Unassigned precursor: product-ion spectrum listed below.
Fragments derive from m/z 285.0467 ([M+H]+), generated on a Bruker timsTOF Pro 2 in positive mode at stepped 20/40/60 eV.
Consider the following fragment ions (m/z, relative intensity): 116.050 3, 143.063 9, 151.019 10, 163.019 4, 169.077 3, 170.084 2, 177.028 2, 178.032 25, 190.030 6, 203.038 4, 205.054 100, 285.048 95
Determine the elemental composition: C12H13ClN2O2S
Connectivity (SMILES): CS(=O)(=O)CCNc1ccnc2ccc(Cl)cc12
